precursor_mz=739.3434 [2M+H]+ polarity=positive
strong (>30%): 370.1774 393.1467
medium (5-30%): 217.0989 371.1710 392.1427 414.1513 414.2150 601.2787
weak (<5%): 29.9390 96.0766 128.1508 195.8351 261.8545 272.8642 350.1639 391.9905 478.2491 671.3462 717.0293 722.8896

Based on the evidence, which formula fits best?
C20H23N3O4
Annotated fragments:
370.1774 C20H24N3O4+; 217.0989 C12H13N2O2+
Report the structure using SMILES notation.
COCOc1ccc(NC(=O)NCCc2c[nH]c3ccc(OC)cc23)cc1
Name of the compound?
3-[2-(5-methoxy-1H-indol-3-yl)ethyl]-1-[4-(methoxymethoxy)phenyl]urea
Which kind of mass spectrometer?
Bruker timsTOF Pro 2
Collision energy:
20 eV
CCS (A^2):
257.9
